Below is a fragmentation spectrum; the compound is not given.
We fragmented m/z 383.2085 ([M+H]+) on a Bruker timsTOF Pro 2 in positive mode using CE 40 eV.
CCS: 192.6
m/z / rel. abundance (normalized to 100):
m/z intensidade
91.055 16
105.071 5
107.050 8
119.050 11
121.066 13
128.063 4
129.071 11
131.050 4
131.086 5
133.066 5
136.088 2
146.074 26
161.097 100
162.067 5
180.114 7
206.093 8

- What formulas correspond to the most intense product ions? 161.097 C11H13O+, 146.074 C8H8N3+, 121.066 C8H9O+, 119.050 C8H7O+, 91.055 C7H7+
- Annotation, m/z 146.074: C8H8N3+
- State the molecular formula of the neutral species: C21H26N4O3
- Anyone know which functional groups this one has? methoxy; aniline nitrogen; urea; benzene ring; pyridine; morpholine
- Annotation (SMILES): COc1ccc(C(NC(=O)Nc2cccnc2N2CCOCC2)C2CC2)cc1
